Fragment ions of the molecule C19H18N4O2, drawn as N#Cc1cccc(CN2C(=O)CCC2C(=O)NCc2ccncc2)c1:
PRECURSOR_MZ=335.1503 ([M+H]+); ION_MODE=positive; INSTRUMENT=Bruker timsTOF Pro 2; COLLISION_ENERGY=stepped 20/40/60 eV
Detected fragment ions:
         m/z    intensità
      80.050            7
      89.039           14
      93.058            6
     107.061           13
     116.050           90
     161.072            4
     199.087           10
     335.151          100
